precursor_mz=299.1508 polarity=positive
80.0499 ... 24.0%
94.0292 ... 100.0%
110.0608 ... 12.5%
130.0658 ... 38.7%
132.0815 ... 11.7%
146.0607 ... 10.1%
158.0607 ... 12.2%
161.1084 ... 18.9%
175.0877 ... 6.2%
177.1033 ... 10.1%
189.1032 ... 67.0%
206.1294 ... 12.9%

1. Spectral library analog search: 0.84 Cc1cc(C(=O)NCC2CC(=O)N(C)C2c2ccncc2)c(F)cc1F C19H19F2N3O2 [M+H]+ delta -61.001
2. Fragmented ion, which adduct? [M+H]+
3. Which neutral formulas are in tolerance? C8H20ClFN8O (+0.9 ppm), C11H21F3N4S (-1.3 ppm), C16H18N4O2 (+1.8 ppm), C13H22ClF3N2 (+3.9 ppm); 28 CHNOPSFCl formulas within 10 ppm
4. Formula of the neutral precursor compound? C16H18N4O2
5. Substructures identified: amide; lactam; pyridine
6. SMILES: CN1C(=O)CC(CNC(=O)c2ccc[nH]2)C1c1ccncc1
7. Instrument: Bruker timsTOF Pro 2
8. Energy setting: 40 eV
9. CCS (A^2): 177.0
